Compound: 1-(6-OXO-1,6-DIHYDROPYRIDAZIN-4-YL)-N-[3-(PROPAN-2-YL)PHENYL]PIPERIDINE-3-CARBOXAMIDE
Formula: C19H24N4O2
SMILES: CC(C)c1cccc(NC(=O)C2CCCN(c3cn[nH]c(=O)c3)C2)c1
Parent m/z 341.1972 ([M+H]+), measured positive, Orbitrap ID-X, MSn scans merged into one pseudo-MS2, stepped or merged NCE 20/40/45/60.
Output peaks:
m_z: [55.0542, 67.0541, 122.0347, 124.0504, 138.0661, 149.0835, 150.0661, 178.0976, 206.0926, 341.1972]
abundance: [5, 2, 3, 9, 6, 2, 11, 89, 9, 100]
ion: ["C4H7+", "C5H7+", "C5H4N3O+", "C5H6N3O+", "C6H8N3O+", "C9H11NO+", "C7H8N3O+", "C9H12N3O+", "C10H12N3O2+", "C19H25N4O2+"]
